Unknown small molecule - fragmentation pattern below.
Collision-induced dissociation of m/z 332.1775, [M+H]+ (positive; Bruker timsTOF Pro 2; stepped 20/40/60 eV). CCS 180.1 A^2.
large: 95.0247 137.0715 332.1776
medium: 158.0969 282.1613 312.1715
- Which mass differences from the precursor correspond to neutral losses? FH (hydrogen fluoride) to 312.1715
- MolecularFormula: C18H22FN3O2
- Which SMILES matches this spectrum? CC(CNC(=O)N(C)C(C)c1ccncc1)Oc1ccc(F)cc1
- Compound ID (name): 1-[2-(4-fluorophenoxy)propyl]-3-methyl-3-[1-(pyridin-4-yl)ethyl]urea
